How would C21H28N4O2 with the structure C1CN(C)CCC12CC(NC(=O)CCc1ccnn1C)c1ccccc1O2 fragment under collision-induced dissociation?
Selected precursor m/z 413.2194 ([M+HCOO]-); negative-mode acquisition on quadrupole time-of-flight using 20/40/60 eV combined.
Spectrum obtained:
Big peaks (>30%): 367.214, 120.045
Mid-size peaks (5-30%): 93.034, 118.029, 256.112
